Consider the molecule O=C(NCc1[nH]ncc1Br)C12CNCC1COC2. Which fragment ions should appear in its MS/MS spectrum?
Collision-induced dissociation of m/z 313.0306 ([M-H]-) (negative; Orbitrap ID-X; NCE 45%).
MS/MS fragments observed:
#mz	Relative (%)	ion
41.9981	31	CNO-
78.9183	17	Br-
117.0452	3
125.0714	38	C6H9N2O-
137.0713	3	C7H9N2O-
144.9400	39	C3H2BrN2-
155.0819	100	C7H11N2O2-
173.9666	3	C4H5BrN3-
174.9505	9
313.0293	3	C11H14BrN4O2-
